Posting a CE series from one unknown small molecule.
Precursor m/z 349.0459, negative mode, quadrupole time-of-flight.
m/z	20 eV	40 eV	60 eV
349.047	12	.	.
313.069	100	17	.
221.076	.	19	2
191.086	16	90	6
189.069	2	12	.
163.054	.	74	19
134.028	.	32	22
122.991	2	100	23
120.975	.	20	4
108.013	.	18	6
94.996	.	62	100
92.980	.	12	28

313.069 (C13H17N2O3S2-) is most intense at low collision energy but is overtaken by 94.996 (C5H3S-) at high collision energy.
1. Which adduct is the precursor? [M-H]-
2. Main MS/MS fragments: 313.069 C13H17N2O3S2-; 221.076 C11H13N2OS-; 191.086 C7H15N2O2S-; 163.054 C5H11N2O2S-; 134.028 C4H8NO2S-; 122.991 C6H3OS-; 120.975 C6HOS-; 108.013 C2H6NO2S-
3. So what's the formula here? C13H19ClN2O3S2
4. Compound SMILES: CCS(=O)(=O)NC1CCN(C(=O)Cc2ccc(Cl)s2)CC1
